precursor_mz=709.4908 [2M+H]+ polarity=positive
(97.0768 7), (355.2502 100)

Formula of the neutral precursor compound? C21H30N4O. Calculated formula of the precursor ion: C42H61N8O2+. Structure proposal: Cc1nn(C)cc1C(C)NC(=O)NCC1CC(C(C)C)c2ccccc21. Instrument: Bruker timsTOF Pro 2. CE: 20 eV. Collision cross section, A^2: 272.3.
